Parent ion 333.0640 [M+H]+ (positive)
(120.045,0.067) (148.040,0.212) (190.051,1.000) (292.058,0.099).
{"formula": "C16H13ClN2O4", "fragments": "190.051 C10H8NO3+, 148.040 C8H6NO2+, 120.045 C7H6NO+", "smiles": "O=C(CC1Oc2ccccc2NC1=O)Nc1ccc(O)c(Cl)c1", "instrument": "Bruker timsTOF Pro 2", "collision_energy": "20 eV", "ccs": "178.0"}
